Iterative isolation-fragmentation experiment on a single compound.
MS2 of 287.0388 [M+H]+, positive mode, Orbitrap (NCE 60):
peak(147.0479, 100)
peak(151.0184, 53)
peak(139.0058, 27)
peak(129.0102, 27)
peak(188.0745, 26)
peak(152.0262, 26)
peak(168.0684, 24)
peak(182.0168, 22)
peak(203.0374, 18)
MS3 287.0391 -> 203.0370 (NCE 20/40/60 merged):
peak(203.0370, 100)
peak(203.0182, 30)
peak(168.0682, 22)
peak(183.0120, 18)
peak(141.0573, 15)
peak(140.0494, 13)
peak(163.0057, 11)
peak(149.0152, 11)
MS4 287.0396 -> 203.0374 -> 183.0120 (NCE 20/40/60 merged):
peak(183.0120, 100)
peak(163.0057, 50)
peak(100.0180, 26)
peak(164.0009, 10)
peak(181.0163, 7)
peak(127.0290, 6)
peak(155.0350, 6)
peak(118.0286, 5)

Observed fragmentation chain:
C12H10ClF2N2O2+ -(CH2F2O2)-> C11H8ClN2+
Formula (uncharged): C12H9ClF2N2O2. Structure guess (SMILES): Cc1nn(-c2ccccc2Cl)c(C(F)F)c1C(=O)O.
